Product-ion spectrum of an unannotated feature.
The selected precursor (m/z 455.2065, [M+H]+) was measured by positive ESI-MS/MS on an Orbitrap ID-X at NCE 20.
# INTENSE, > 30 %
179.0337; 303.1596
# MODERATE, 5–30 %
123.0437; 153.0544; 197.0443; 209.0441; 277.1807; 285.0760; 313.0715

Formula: C26H30O7
Smiles: C=C(C)C(CC=C(C)C)Cc1c(O)cc(OC)c2c1OC(c1ccc(O)cc1O)C(O)C2=O
Name: Kushenol I
Reported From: Sophora flavescens, Megaselia flavescens, Gentiana straminea, Gentiana macrophylla
